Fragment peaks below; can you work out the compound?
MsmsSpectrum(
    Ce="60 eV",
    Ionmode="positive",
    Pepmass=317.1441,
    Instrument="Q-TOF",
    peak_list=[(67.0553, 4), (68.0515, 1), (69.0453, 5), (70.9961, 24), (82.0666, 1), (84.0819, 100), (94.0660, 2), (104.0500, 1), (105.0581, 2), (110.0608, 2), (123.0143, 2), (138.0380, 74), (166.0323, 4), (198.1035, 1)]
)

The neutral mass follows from [M+H]+ as 317.1441 - 1.0073 = 316.1368 Da.
Taking C16H20N4OS from the 42 candidates at 10 ppm (+3.3 ppm error, RDBE 9).
Can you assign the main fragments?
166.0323 C8H8NOS+, loss of C8H13N3
138.0380 C7H8NS+, loss of C9H13N3O
84.0819 C5H10N+, loss of C11H11N3OS
69.0453 C3H5N2+, loss of C13H16N2OS
67.0553 C5H7+, loss of C11H14N4OS
Fragment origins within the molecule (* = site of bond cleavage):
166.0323 *C(=O)Cc1csc(C2CC2)n1
138.0380 *Cc1csc(C2CC2)n1
84.0819 *NC1CCCC1*
69.0453 *n1ccnc1
The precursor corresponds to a C16H20N4OS species with structure O=C(Cc1csc(C2CC2)n1)NC1CCCC1n1ccnc1.
